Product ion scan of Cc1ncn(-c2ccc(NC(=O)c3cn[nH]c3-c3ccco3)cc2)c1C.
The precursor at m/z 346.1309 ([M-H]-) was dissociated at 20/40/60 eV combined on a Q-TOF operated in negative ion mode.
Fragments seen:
above 30% of base peak | 133.0412,186.1038,346.1313
5-30% | 105.0464,171.0805,318.1367
below 5% | 185.0956
